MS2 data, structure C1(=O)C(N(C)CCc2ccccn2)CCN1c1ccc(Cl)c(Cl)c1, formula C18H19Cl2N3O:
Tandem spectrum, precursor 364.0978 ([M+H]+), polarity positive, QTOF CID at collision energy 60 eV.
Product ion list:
<peak_mz>70.066 72.081 106.066 108.984 130.065 144.961 151.019 164.027 165.034 171.972 172.970 173.988 193.030 200.003 227.998 243.046</peak_mz>
<h>91 363 93 35 119 314 118 463 236 1000 184 58 78 203 206 65</h>
<label>"C4H8N+" "C4H10N+" "C7H8N+" "C6H2Cl+" "C9H8N+" "C6H3Cl2+" "" "C9H7ClN+" "" "C7H4Cl2N+" "" "C7H6Cl2N+" "" "C9H8Cl2N+" "C10H8Cl2NO+" "C11H13Cl2N2+"</label>
CCS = 186.7
